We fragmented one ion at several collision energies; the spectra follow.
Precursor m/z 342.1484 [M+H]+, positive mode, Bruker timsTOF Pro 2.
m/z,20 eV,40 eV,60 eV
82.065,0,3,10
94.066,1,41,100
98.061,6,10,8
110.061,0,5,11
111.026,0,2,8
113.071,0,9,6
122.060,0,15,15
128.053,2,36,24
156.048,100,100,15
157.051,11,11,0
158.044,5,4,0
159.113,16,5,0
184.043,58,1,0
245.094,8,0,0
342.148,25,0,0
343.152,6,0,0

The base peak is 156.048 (C7H10NOS+) when the collision energy is low and 94.066 (C6H8N+) when it is high.
Formula: C15H23N3O4S
Name: ethyl 4-{7a-methyl-5-oxo-hexahydropyrrolo[2,1-b][1,3]thiazole-3-carbonyl}piperazine-1-carboxylate
Smiles: CCOC(=O)N1CCN(C(=O)C2CSC3(C)CCC(=O)N23)CC1
